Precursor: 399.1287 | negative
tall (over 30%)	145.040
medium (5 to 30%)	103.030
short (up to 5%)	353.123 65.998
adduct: [M+HCOO]-
formula: C16H17F3N4O2
fragments: 353.123 C16H16F3N4O2-; 145.040 C8H5N2O-; 103.030 C6H3N2-
neutral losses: CH2O2 (formic acid from the adduct) to 353.123
smiles: O=C(NC1CCN(CC(F)(F)F)CC1)c1cc(-c2ccncc2)on1
instrument: Bruker timsTOF Pro 2
collision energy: 20/40/60 eV combined
ccs: 191.2
